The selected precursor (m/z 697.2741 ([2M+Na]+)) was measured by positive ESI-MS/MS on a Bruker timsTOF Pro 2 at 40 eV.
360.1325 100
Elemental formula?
C19H19N3O3
